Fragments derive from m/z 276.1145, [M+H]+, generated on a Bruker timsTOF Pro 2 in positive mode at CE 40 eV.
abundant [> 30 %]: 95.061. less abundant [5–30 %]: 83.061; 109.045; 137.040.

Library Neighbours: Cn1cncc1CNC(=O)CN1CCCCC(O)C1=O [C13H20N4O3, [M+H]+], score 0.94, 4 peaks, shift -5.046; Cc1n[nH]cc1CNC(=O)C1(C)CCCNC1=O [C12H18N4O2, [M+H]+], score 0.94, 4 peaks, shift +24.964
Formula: C14H14FN3O2
Rdbe: 9
Smiles: Cn1cc(CNC(=O)C2Cc3cc(F)ccc3O2)cn1
